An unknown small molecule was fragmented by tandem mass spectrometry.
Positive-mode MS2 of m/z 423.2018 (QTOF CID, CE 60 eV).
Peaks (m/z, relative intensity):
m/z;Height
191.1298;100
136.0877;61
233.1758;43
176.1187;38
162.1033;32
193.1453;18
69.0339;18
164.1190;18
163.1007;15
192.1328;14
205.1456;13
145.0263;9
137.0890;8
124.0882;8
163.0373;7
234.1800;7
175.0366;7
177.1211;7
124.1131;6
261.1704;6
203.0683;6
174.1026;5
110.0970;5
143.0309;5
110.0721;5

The [M+H]+ assignment implies a neutral mass of 423.2018 - 1.0073 = 422.1945 Da.
Of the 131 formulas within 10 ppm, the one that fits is C21H25F3N4O2 (+3.7 ppm, RDBE 10).
Top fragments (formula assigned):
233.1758 C13H21N4+, loss of C8H5F3O2
193.1453 C10H17N4+, loss of C11H9F3O2
176.1187 C10H14N3+, loss of C11H12F3NO2
163.0373 C7H6F3O+, loss of C14H20N4O
145.0263 C7H4F3+, loss of C14H22N4O2
124.1131 C8H14N+, loss of C13H12F3N3O2
69.0339 C4H5O+, loss of C17H21F3N4O
Assigned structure CC(C)(Oc1ccc(C(F)(F)F)cc1)C(=O)N1CCCC(c2n[nH]c(C3CC3)n2)C1; molecular formula C21H25F3N4O2.
